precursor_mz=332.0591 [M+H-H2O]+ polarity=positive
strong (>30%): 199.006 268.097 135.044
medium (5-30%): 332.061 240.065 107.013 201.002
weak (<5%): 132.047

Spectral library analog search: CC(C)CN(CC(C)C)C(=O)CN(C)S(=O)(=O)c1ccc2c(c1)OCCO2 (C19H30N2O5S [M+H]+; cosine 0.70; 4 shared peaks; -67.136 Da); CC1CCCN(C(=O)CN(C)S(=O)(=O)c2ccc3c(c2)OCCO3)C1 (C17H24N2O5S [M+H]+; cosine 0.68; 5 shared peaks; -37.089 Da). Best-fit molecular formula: C16H15NO6S. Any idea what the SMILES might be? CN(c1ccccc1C(=O)O)S(=O)(=O)c1cccc2c1OCCO2. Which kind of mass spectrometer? Bruker timsTOF Pro 2. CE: 20 eV. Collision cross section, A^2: 160.6.
